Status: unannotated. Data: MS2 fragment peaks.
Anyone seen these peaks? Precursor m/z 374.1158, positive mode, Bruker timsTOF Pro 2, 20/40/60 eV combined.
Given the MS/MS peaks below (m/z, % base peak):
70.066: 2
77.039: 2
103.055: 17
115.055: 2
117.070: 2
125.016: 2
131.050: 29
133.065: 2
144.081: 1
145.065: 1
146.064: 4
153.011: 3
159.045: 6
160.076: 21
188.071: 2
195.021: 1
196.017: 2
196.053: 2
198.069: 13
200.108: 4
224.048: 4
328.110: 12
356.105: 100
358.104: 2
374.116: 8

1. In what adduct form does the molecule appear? [M+H]+
2. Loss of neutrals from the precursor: H2O (water) to 356.105
3. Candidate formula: C20H20ClNO4
4. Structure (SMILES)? O=C(O)c1ccccc1CCC(=O)N1CCC(Oc2ccccc2Cl)C1
